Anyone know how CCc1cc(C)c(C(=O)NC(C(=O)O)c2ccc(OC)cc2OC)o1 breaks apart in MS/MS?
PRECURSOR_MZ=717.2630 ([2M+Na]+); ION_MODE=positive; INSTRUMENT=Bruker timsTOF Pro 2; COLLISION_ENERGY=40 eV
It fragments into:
Abundant [above 30% of base peak]: 217.048 [C10H10NaO4+]. Less abundant [5-30%]: 188.069 [C9H11NNaO2+] 189.053 [C9H10NaO3+] 370.127 [C18H21NNaO6+]. Low abundance [below 5%]: 173.059 232.060.
CCS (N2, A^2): 271.0
